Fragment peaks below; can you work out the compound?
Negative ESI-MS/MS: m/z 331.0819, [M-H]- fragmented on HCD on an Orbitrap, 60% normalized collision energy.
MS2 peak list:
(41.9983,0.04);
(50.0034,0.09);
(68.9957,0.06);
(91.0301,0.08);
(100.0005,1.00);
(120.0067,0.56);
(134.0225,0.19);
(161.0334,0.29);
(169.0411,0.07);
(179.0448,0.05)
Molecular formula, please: C16H11F3N4O. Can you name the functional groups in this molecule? amide, benzene ring, pyridine, pyrimidine, trifluoromethyl. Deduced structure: Cc1nc(C(=O)Nc2cccc3ncccc23)cc(C(F)(F)F)n1.
